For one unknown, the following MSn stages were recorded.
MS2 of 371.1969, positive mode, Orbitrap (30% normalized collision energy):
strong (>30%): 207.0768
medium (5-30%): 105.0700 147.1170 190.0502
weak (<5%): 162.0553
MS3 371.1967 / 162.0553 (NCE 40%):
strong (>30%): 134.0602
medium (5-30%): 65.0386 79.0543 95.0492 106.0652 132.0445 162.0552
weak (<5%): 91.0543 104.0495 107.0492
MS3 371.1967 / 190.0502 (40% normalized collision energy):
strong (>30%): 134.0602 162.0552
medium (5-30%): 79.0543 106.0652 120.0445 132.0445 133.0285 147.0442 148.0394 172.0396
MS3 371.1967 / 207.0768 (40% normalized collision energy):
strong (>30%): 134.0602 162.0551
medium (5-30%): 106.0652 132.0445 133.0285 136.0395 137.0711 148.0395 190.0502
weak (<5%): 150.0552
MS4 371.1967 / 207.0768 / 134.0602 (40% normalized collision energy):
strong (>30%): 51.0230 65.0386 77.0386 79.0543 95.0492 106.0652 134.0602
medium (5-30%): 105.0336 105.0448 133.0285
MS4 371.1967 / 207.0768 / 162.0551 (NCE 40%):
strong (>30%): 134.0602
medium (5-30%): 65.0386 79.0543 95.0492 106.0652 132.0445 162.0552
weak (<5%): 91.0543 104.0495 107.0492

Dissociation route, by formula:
C21H27N2O4+, minus C12H19NO2 gives C9H8NO2+
C21H27N2O4+, minus C11H19NO gives C10H8NO3+
C21H27N2O4+, minus C11H16O gives C10H11N2O3+, minus C2H3NO2 gives C8H8NO+
C21H27N2O4+, minus C11H16O gives C10H11N2O3+, minus CH3NO gives C9H8NO2+
ADDUCT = [M+H]+
FORMULA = C21H26N2O4
SMILES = Cc1ccccc1CC(C)(C)NCC(O)c1ccc(O)c2c1OCC(=O)N2
